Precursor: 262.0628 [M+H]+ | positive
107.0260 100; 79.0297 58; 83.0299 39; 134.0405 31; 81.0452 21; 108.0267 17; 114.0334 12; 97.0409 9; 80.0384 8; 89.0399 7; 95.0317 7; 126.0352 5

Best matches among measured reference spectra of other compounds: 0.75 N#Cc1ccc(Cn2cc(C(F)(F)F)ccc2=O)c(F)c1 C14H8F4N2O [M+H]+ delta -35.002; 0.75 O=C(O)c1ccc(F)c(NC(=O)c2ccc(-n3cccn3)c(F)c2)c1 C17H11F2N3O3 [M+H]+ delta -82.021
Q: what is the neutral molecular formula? C12H8FN3O3
For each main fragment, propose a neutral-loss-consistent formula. 126.0352 C6H5FNO+, 95.0317 C6H4F+, 81.0452 C4H5N2+
Ring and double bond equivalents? 10
Annotation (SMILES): O=C(Nc1ccc(F)c(C(=O)O)c1)c1cncnc1
MS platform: Bruker timsTOF Pro 2
Energy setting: 60 eV
CCS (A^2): 160.6
